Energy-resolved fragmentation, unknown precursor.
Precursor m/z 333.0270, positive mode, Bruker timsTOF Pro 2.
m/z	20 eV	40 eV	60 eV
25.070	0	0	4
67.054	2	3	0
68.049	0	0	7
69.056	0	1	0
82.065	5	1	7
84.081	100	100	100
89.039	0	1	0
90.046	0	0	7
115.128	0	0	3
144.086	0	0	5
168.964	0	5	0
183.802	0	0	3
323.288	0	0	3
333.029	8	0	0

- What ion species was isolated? [M+H]+
- Exercise: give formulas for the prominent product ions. 84.081 C5H10N+
- Chemical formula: C12H17BrN2O2S
- Connectivity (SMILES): Cc1cccc(S(=O)(=O)NC(CN)C2CC2)c1Br
